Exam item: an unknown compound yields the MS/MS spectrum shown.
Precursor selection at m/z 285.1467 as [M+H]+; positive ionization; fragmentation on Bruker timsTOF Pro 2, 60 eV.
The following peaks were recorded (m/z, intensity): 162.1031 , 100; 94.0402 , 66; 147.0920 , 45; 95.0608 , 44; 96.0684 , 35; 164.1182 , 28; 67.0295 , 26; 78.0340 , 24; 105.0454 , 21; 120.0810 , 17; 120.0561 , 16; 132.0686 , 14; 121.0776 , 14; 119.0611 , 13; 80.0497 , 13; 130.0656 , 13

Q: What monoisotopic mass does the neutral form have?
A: 284.1386
Q: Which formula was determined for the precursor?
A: C14H17N6O+
Q: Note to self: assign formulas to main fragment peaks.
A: 164.1182 C9H14N3+; 162.1031 C9H12N3+; 147.0920 C9H11N2+; 95.0608 C5H7N2+; 94.0402 C4H4N3+
Q: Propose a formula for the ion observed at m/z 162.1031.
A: C9H12N3+
Q: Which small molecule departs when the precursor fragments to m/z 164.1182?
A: C5H3N3O
Q: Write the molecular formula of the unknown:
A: C14H16N6O
Q: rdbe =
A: 10
Q: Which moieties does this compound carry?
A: amide; aniline nitrogen; pyridine; pyrrolidine
Q: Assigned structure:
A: Nc1nccnc1C(=O)Nc1ccc(N2CCCC2)cn1
